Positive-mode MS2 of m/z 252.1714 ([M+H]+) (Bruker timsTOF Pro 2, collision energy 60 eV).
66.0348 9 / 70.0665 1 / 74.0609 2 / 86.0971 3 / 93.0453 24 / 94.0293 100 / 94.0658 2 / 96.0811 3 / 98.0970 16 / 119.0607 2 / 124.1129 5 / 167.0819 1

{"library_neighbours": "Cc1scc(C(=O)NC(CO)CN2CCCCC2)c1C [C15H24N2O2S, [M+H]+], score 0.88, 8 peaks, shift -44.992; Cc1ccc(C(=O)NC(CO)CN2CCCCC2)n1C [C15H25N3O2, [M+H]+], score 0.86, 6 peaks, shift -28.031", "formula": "C13H21N3O2", "smiles": "C(C(CO)NC(=O)c1ccc[nH]1)N1CCCCC1"}
